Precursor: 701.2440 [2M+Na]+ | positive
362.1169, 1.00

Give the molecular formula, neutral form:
C20H18FNO3
MS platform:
Bruker timsTOF Pro 2
Which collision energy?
stepped 20/40/60 eV
CCS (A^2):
263.0
